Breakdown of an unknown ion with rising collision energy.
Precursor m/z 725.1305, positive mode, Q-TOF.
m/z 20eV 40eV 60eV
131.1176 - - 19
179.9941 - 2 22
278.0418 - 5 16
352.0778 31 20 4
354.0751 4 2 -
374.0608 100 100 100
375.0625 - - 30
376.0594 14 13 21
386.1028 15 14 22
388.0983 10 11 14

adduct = [2M+Na]+
fragments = 131.1176 C6H15N2O+
formula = C15H17N3O3S2
smiles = COC(=O)CC1C(=O)NCCN1Cc1csc(-c2ccsc2)n1
